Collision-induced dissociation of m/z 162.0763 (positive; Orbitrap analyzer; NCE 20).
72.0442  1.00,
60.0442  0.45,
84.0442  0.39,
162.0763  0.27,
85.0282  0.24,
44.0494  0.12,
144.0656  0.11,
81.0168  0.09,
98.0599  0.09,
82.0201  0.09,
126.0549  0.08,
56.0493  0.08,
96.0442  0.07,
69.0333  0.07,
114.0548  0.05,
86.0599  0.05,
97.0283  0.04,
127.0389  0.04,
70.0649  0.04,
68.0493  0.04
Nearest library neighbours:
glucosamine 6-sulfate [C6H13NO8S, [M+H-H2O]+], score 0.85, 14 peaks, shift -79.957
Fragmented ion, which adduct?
[M+H-H2O]+
Possible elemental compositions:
C6H13NO5 (+1.2 ppm), C7H17NS2 (-3.6 ppm)
Give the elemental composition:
C6H13NO5
Give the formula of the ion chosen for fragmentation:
C6H12NO4+
Groups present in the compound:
aldehyde; alcohol; primary amine
Can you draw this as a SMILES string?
OC(C(N)C=O)C(O)C(O)CO
What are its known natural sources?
Escherichia coli
